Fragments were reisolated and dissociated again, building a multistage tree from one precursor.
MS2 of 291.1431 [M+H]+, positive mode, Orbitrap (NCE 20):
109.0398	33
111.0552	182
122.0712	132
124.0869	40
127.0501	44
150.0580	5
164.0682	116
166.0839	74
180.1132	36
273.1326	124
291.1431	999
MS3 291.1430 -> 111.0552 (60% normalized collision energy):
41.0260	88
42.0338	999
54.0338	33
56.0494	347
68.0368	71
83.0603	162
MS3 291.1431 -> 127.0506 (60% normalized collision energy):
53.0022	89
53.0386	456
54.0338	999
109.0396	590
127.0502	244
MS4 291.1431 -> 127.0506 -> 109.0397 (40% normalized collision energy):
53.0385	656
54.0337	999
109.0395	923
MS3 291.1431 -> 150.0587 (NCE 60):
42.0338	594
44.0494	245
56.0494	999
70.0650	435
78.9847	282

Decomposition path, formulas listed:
C12H18F3N4O+ -(C7H11F3N2)-> C5H7N2O+
Q: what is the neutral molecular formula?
C12H17F3N4O
Annotation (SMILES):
C(NC(=O)c1cc(C)[nH]n1)C1CCN(CC(F)(F)F)C1
What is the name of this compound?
3-methyl-N-{[1-(2,2,2-trifluoroethyl)pyrrolidin-3-yl]methyl}-1H-pyrazole-5-carboxamide
